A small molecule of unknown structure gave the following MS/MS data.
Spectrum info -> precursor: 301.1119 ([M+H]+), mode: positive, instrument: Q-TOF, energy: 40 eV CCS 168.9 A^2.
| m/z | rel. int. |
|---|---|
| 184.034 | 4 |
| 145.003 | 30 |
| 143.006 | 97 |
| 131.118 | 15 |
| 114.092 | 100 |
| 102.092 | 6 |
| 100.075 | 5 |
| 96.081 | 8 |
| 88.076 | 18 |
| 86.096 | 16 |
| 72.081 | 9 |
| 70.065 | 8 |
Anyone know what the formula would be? C14H18ClFN2O2
Proposed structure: C(C(=O)NCC1CN(C)CCO1)c1c(F)cccc1Cl
